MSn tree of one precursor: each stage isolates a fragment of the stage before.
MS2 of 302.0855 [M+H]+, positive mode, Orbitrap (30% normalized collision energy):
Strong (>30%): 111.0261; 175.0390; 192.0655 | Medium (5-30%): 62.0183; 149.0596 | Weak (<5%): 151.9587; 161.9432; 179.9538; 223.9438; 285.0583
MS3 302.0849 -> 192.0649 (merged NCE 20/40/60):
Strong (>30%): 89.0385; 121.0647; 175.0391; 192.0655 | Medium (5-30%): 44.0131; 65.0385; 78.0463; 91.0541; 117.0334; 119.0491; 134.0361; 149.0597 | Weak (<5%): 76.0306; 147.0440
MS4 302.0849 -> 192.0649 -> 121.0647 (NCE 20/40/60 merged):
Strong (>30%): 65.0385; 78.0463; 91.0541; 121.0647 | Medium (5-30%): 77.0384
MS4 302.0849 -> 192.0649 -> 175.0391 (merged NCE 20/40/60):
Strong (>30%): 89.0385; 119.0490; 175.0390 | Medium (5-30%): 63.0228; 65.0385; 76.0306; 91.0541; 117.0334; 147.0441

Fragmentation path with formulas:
C16H16NO3S+ -(C6H6S)-> C10H10NO3+ -(C2HNO2)-> C8H9O+
C16H16NO3S+ -(C6H6S)-> C10H10NO3+ -(H3N)-> C10H7O3+
1. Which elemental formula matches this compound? C16H15NO3S
2. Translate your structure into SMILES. COc1cccc2cc(C(=O)NCCc3ccsc3)oc12
